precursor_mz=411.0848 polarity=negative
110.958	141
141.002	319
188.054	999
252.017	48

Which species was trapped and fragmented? [M-H]-. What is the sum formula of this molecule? C21H20N2O3S2. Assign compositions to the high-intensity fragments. 252.017 C11H10NO2S2-; 188.054 C11H10NS-; 141.002 C6H5O2S-. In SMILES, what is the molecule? c1cccc(S(=O)(=O)N(C)c2ccsc2C(=O)Nc2ccc3c(c2)CCC3)c1. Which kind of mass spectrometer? Orbitrap ID-X. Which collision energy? 30% (normalized).
